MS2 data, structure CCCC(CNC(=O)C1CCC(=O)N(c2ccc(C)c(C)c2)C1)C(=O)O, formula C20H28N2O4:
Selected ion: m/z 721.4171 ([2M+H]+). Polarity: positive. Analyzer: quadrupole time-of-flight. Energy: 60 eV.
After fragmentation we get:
[134.097 100] = C9H12N+ | [361.213 32] = C20H29N2O4+ | [228.124 11] = C11H18NO4+ | [210.113 10] = C11H16NO3+ | [182.117 4] = C10H16NO2+
